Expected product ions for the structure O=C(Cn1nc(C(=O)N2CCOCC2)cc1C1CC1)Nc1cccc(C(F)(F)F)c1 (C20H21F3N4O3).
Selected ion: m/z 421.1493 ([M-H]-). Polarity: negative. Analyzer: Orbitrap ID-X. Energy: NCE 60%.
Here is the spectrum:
| m/z | rel. int. | ion |
|---|---|---|
| 147.0557 | 100 | C8H7N2O- |
| 186.0162 | 22 |  |
| 160.0370 | 21 | C7H5F3N- |
| 132.0320 | 18 | C7H4N2O- |
| 41.9980 | 12 | CNO- |
| 306.0847 | 12 |  |
| 121.0762 | 11 | C7H9N2- |
| 119.0607 | 10 | C7H7N2- |
| 106.0164 | 9 |  |
| 120.0448 | 6 | C7H6NO- |
